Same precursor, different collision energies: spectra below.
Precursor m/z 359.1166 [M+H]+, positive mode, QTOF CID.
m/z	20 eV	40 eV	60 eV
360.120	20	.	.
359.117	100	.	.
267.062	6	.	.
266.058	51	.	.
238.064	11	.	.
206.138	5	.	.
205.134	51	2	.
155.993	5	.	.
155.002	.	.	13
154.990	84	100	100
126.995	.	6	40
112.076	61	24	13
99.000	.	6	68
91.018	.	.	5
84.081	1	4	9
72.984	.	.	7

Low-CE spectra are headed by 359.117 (C19H20ClN2O3+); high-CE spectra are headed by 154.990 (C7H4ClO2+).
1. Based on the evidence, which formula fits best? C19H19ClN2O3
2. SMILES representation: O=C(Nc1ccccc1)C1CCN(C(=O)c2ccc(O)c(Cl)c2)CC1
